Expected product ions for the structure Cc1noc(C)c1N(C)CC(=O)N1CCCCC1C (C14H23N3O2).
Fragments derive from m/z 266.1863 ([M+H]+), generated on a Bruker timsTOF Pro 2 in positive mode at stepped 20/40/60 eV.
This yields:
98.061:15[C5H8NO+] 98.097:5[C6H12N+] 100.076:18[C5H10NO+] 112.113:11[C7H14N+] 126.056:15 139.087:100[C7H11N2O+] 225.160:26 266.187:6[C14H24N3O2+]
Ion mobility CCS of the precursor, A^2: 166.4
